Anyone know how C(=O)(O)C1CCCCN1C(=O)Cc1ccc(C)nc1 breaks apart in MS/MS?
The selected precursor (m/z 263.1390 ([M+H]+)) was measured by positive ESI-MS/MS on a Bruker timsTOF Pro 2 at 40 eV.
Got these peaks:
152.0711	100
107.0730	45
134.0600	44
106.0653	13
84.0808	13
108.0809	5
79.0547	2
CCS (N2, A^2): 163.1
